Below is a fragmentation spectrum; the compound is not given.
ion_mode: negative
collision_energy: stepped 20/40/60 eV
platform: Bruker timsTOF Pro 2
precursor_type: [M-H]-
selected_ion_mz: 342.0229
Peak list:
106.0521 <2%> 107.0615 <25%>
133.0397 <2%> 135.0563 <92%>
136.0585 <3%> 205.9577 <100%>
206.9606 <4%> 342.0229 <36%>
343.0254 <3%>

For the [M-H]- case the neutral comes to 342.0229 + 1.0073 = 343.0302 Da.
Considering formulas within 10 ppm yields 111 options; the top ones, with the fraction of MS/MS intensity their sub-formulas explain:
C11H13Cl2F2N3O3 -0.1 ppm, 99%
C8H9F4N7S2 +1.4 ppm, 99%
C14H12Cl2FN3O2 +3.3 ppm, 99%
No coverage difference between C14H12Cl2FN3O2 and C8H9F4N7S2 was observed; formula = C14H12Cl2FN3O2 (+3.3 ppm, RDBE 9).
Annotated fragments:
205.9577 C7H3Cl2FNO-, loss of C7H8N2O
135.0563 C7H7N2O-, loss of C7H4Cl2FNO
107.0615 C6H7N2-, loss of C8H4Cl2FNO2
Conclusion: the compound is O=C(NC1(c2ncc[nH]2)CCOC1)c1cc(F)c(Cl)cc1Cl, formula C14H12Cl2FN3O2.
Isomers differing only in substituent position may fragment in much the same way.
